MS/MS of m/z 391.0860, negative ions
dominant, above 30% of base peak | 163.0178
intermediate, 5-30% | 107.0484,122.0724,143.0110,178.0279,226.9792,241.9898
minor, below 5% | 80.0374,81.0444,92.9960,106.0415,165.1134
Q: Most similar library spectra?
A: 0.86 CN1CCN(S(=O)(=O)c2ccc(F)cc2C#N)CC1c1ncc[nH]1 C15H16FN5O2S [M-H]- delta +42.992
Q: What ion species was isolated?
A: [M-H]-
Q: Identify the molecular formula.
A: C15H16F4N4O2S
Q: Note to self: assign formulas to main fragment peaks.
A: 226.9792 C7H3F4O2S-, 163.0178 C7H3F4-, 143.0110 C7H2F3-, 122.0724 C6H8N3-, 106.0415 C5H4N3-
Q: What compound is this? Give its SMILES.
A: CN1CCN(S(=O)(=O)c2ccc(F)c(C(F)(F)F)c2)CC1c1ncc[nH]1
Q: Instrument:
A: Bruker timsTOF Pro 2
Q: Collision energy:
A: 60 eV
Q: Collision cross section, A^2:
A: 175.9
